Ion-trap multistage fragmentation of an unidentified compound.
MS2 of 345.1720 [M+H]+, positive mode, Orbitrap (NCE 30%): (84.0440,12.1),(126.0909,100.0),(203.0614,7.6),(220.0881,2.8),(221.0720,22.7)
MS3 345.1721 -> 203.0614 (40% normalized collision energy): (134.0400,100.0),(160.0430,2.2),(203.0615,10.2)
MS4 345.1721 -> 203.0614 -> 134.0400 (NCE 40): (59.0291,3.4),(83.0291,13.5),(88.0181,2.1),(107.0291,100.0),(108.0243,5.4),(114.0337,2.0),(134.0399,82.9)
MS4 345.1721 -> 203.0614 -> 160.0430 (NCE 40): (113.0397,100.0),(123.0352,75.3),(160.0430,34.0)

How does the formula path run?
C18H22FN4O2+ -(C7H14N2O)-> C11H8FN2O+ -(C2H3O)-> C9H5FN2+
FORMULA: C18H21FN4O2
SMILES: CC(C)N1CC(NC(=O)c2cc(-c3ccc(F)cc3)n(C)n2)CC1=O
NAME: 5-(4-fluorophenyl)-1-methyl-N-[5-oxo-1-(propan-2-yl)pyrrolidin-3-yl]-1H-pyrazole-3-carboxamide
